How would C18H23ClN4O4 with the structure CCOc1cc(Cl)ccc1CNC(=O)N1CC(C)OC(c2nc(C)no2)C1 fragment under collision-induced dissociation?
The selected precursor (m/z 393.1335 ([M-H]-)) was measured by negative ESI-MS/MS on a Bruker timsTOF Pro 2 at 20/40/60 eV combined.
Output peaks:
# weak
98.0612 156.0220 393.1339
# medium
138.0671 210.0318 267.0899
# strong
125.0355 182.0934
